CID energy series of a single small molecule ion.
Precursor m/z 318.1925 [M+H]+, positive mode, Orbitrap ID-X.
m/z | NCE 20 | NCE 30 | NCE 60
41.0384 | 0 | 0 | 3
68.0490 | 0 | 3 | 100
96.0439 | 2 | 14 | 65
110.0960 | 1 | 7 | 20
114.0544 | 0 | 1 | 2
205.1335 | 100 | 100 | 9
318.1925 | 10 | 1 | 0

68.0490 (C4H6N+) becomes the base peak at high energy, while 205.1335 (C12H17N2O+) holds that role at low energy.
formula: C16H23N5O2
smiles: COCc1cn(C2CC3CCC(C2)N3Cc2coc(C)n2)nn1
